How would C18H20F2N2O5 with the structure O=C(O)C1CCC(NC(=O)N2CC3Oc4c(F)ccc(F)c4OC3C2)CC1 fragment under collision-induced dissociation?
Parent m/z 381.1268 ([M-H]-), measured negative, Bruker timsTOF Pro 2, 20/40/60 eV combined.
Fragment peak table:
- 97.010 (0.08) = C5H2FO-
- 124.077 (0.06) = C7H10NO-
- 125.005 (0.04)
- 125.061 (0.05) = C7H9O2-
- 144.003 (0.28) = C6H2F2O2-
- 145.011 (0.75) = C6H3F2O2-
- 168.067 (0.54) = C8H10NO3-
- 212.053 (0.02) = C10H8F2NO2-
- 381.128 (1.00) = C18H19F2N2O5-
